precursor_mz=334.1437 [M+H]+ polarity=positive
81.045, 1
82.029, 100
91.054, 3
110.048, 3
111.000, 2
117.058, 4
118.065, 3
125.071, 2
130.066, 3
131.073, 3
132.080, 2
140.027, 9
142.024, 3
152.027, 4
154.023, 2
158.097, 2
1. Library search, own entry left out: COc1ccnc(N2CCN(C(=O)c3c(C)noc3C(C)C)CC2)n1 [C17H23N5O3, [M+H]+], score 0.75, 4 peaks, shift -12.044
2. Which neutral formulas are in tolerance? C16H20ClN5O (+2.4 ppm), C16H19F4NO2 (+3.7 ppm), C13H24ClN5OS (-7.8 ppm); 54 CHNOPSFCl formulas within 10 ppm
3. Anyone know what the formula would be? C16H20ClN5O
4. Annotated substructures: amide, aniline nitrogen, benzene ring, piperazine, aryl chloride
5. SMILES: Cn1cc(C(=O)N2CCN(c3ccc(Cl)cc3)CC2(C)C)nn1
6. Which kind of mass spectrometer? Bruker timsTOF Pro 2
7. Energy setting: 60 eV
8. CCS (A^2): 178.8
